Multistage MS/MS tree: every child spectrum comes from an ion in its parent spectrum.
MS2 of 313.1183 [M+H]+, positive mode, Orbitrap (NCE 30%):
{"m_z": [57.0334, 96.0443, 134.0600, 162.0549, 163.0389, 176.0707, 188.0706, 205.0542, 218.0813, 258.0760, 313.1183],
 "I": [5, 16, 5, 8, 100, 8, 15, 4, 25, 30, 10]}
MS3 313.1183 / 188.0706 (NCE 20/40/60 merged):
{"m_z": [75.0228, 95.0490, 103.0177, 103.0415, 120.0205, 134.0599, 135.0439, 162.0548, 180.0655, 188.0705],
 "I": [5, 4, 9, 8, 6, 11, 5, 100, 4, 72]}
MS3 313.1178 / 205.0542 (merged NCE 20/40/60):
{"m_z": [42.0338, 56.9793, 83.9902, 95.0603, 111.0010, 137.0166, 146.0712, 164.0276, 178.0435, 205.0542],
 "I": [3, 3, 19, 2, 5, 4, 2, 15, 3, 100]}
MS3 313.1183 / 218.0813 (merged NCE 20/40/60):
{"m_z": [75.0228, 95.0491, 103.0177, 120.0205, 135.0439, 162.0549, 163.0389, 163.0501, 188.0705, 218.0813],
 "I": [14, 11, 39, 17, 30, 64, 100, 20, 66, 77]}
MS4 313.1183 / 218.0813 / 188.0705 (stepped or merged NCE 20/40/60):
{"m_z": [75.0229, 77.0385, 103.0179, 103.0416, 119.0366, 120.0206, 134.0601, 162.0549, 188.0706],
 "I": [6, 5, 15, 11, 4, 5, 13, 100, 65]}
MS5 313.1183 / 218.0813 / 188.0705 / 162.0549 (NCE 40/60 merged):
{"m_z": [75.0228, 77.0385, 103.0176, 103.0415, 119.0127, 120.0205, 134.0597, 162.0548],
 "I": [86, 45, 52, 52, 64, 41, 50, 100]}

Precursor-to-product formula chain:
C17H17N2O4+, minus C6H7NO2 gives C11H10NO2+
C17H17N2O4+, minus C5H5NO gives C12H12NO3+, minus CH2O gives C11H10NO2+, minus C2H2 gives C9H8NO2+
Formula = C17H16N2O4
Name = methyl 4-[3-(pyridin-3-yloxy)azetidine-1-carbonyl]benzoate
Smiles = COC(=O)c1ccc(C(=O)N2CC(Oc3cccnc3)C2)cc1
